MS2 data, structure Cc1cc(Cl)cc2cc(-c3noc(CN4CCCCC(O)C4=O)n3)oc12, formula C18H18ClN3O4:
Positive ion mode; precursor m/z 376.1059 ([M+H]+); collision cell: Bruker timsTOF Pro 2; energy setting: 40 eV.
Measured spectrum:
**STRONG (> 30 %)** 114.0923
**MEDIUM (5–30 %)** 142.0874,85.0655
**WEAK (≤ 5 %)** 70.0662,96.0814,170.0826
CCS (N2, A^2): 196.8
